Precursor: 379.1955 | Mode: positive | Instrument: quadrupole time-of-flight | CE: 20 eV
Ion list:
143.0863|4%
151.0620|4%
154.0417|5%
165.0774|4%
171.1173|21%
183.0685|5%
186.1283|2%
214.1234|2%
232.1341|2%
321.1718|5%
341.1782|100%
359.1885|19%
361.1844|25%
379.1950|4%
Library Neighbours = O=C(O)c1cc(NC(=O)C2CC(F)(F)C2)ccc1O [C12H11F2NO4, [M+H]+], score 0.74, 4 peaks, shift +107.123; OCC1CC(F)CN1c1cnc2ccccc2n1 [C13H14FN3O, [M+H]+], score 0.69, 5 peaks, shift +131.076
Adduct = [M+H]+
Formula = C19H24F2N4O2
Fragments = 361.1844 C19H23F2N4O+; 359.1885 C19H24FN4O2+; 171.1173 C13H15+; 165.0774 C7H9N4O+
Neutral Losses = H2O (water) to 361.1844; FH (hydrogen fluoride) to 359.1885
Smiles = C1CC(O)(Cc2cccc(C)c2)CCN1C(=O)Nc1cnn(C)c1C(F)F
